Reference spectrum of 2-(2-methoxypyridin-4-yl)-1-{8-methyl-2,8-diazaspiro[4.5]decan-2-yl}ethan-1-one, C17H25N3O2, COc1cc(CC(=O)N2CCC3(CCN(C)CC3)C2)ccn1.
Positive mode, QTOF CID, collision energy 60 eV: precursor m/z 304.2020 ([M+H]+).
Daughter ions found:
67.054 -> 125, 70.065 -> 159, 77.038 -> 87, 82.065 -> 285, 83.073 -> 170, 84.081 -> 88, 90.034 -> 404, 94.066 -> 324, 95.086 -> 115, 96.081 -> 567, 97.089 -> 220, 107.037 -> 119, 108.081 -> 169, 110.097 -> 400, 118.028 -> 523, 122.061 -> 91, 135.031 -> 302, 150.055 -> 1000, 153.102 -> 208, 181.134 -> 788
CCS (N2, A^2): 182.3
